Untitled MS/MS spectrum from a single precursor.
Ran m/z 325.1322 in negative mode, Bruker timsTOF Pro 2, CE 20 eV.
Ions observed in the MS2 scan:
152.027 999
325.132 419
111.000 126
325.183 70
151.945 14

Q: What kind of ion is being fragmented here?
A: [M-H]-
Q: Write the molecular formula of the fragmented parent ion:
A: C16H22ClN2O3-
Q: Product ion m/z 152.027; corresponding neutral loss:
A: C8H15NO3
Q: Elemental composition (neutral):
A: C16H23ClN2O3
Q: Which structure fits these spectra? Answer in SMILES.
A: C(=O)(NCC1CCOCC1)NC(COC)c1ccc(Cl)cc1
